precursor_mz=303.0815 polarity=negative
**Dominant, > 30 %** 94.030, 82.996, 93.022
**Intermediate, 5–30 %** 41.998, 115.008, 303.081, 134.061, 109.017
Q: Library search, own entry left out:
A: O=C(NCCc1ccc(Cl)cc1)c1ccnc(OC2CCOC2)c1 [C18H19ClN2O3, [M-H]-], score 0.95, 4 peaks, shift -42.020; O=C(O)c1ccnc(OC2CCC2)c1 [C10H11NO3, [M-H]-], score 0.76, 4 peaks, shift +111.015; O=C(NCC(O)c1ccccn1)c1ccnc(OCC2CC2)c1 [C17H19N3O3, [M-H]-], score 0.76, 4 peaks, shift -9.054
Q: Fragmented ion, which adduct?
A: [M-H]-
Q: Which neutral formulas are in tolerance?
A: C15H13F5O (+0.4 ppm), C15H16N2O3S (+2.0 ppm), C14H21ClO3S (-4.0 ppm); 31 CHNOPSFCl formulas within 5 ppm
Q: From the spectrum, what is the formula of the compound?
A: C15H16N2O3S
Q: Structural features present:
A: amide, pyridine, thiophene
Q: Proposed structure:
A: O=C(NCc1cccs1)c1ccnc(OC2CCOC2)c1
Q: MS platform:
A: Orbitrap ID-X
Q: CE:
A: NCE 45
